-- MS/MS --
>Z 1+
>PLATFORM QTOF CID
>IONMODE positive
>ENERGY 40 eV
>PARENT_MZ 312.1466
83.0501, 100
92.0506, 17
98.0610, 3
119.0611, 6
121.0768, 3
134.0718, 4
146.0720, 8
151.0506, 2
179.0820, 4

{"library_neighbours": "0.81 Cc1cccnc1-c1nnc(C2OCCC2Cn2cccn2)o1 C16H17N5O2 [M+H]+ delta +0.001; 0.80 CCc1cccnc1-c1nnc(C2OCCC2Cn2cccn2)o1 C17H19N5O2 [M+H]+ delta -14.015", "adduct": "[M+H]+", "neutral_mass": "311.1382", "formula": "C16H17N5O2", "fragments": "146.0720 C8H8N3+, 92.0506 C6H6N+, 83.0501 C5H7O+", "groups": "pyridine, pyrazole", "smiles": "c1(C)cccnc1-c1noc(C2OCCC2Cn2cccn2)n1", "name": "3-methyl-2-{5-[(2S,3S)-3-[(1H-pyrazol-1-yl)methyl]oxolan-2-yl]-1,2,4-oxadiazol-3-yl}pyridine"}
